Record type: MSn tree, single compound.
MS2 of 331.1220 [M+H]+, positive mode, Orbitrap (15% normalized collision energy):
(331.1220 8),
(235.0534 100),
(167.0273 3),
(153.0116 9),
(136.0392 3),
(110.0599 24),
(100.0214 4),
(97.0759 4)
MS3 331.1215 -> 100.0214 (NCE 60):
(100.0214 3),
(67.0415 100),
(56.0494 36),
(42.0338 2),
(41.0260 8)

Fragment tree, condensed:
C16H19N4O2S+ -(C12H13N3O2)-> C4H6NS+
Based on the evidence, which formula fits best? C16H18N4O2S
Structural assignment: Cc1cc(C)n(C(CNC(=O)Nc2cccs2)c2ccco2)n1
